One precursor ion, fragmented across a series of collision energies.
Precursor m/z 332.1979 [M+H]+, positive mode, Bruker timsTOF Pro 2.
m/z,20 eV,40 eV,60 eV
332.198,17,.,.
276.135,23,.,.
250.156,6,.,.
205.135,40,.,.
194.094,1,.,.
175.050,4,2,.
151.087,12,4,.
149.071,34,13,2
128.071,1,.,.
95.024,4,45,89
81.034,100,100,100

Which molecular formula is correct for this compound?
C18H25N3O3
Write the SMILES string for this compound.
n1cc(C(=O)N(Cc2ccco2)CC2CCCO2)cn1C(C)(C)C
